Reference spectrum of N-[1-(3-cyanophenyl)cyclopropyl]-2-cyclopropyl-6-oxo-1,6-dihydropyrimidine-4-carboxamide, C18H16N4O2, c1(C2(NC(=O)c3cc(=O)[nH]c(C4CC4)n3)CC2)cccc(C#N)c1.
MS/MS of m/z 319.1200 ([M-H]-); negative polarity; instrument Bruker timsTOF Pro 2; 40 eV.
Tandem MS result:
66.0351 12 C4H4N-
133.0409 8 C7H5N2O-
134.0487 9 C7H6N2O-
135.0565 100 C7H7N2O-
165.0459 9 C11H5N2-
191.0614 18
191.0831 10
301.1093 11 C18H13N4O-
Collision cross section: 187.9
